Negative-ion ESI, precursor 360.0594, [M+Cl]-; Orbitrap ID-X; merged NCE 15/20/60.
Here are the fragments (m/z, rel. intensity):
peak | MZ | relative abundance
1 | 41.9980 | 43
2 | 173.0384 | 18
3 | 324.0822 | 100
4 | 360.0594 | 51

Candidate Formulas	C14H16FN3O3S (+1.1 ppm), C11H20ClF4NOS (+3.0 ppm), C17H12F5N (+3.1 ppm), C12H21FNO4PS (-4.0 ppm); 34 CHNOPSFCl formulas within 5 ppm
Formula	C14H16FN3O3S
Precursor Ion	C14H16ClFN3O3S-
Neutral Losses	ClH (hydrogen chloride) to 324.0822
Diagnostic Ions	41.9980 = cyanate
Rdbe	8
Smiles	CCOCCSc1nnc(CNC(=O)c2ccc(F)cc2)o1
